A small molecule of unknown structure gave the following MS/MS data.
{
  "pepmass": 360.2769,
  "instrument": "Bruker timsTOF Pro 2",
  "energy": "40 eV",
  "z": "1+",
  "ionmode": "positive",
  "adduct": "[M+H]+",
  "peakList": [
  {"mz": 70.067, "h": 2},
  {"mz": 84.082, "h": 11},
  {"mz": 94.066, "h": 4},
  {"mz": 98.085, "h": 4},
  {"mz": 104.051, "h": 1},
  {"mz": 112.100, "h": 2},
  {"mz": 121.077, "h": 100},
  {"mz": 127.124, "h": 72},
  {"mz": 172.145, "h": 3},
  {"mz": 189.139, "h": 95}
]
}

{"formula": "C20H33N5O", "smiles": "CC(C(=O)NC1CCCc2cn(C3CCCC3)nc21)N1CCN(C)CC1"}
